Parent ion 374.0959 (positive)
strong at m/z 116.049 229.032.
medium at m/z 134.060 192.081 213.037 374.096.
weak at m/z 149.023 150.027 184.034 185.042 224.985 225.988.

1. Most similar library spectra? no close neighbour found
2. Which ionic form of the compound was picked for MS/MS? [M+H]+
3. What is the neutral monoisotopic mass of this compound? 373.0885
4. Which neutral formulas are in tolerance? C21H15N3O2S (+0.3 ppm), C11H20ClN3O9 (-0.5 ppm), C13H16F5N3O2S (+0.8 ppm), C16H16ClN7S (+2.6 ppm); 69 CHNOPSFCl formulas within 5 ppm
5. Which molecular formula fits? C21H15N3O2S
6. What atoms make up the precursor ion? C21H16N3O2S+
7. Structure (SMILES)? c1ccc2c(c1)S(=O)(=O)N(Cc1ccccc1C#N)N=C2c1ccccc1
8. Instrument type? Orbitrap ID-X
9. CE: 30% (normalized)
